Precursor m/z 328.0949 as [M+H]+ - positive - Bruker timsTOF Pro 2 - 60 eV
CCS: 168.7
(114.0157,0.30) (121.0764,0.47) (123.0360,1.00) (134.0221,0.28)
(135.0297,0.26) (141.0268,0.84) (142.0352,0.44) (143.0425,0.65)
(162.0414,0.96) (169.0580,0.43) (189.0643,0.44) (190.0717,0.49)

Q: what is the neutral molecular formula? C11H16F3N3O3S
Which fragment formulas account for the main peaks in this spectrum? 189.0643 C8H8F3N2+, 121.0764 C7H9N2+
Enter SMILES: CCNc1ncc(S(=O)(=O)N(C)CCO)cc1C(F)(F)F
